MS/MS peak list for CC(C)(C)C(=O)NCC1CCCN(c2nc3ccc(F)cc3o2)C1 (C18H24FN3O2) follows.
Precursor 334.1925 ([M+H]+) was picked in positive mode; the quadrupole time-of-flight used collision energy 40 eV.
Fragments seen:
m/z        Abundance  ion
153.0470   28         C7H6FN2O+
165.0465   153        C8H6FN2O+
179.0622   559        C9H8FN2O+
191.0624   31         C10H8FN2O+
205.0781   86         C11H10FN2O+
233.1093   1000       C13H14FN2O+
250.1357   163        C13H17FN3O+
334.1941   145        C18H25FN3O2+
